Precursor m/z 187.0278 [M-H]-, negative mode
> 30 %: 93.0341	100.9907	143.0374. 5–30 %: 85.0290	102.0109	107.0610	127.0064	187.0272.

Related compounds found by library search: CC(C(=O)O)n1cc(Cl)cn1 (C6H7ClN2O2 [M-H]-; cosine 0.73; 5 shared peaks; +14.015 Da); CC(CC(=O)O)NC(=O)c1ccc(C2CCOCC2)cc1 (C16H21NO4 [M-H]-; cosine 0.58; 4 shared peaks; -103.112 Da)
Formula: C7H9ClN2O2
Deduced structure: c1(Cl)cnn(C(C)(C)C(=O)O)c1
Instrument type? Orbitrap ID-X
Energy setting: NCE 30
